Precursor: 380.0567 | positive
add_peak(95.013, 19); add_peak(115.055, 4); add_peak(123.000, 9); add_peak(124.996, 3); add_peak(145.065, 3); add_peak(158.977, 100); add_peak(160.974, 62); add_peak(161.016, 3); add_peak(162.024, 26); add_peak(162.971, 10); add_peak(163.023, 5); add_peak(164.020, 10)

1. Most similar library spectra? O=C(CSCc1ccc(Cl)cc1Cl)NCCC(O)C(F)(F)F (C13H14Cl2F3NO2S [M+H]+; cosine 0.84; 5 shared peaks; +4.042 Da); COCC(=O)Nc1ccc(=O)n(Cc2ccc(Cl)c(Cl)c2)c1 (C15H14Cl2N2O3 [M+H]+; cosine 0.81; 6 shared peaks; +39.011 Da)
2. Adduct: [M+H]+
3. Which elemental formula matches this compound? C17H15Cl2N3O3
4. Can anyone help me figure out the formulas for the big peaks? 162.024 C10H7Cl+; 158.977 C7H5Cl2+; 123.000 C7H4Cl+
5. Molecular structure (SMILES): O=C(CCCc1ccc(Cl)c(Cl)c1)NCc1noc(-c2ccco2)n1
6. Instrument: Bruker timsTOF Pro 2
7. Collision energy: 60 eV
8. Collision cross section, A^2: 171.9
